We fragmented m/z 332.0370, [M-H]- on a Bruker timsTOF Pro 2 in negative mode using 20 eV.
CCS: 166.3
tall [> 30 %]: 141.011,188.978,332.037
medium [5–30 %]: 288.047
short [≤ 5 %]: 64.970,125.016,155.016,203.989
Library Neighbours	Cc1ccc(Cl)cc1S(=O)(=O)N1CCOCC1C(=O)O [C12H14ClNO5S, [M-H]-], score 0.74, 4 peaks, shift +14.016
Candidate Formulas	C13H16ClNO5S (+1.5 ppm), C8H11ClF3N5O4 (-2.7 ppm), C14H17ClFNOS2 (+5.6 ppm); 90 CHNOPSFCl formulas within 10 ppm
Formula	C13H16ClNO5S
Neutral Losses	CO2 (carbon dioxide) to 288.047
Smiles	Cc1c(Cl)cc(S(=O)(=O)N2CCCC(O)C2)cc1C(=O)O
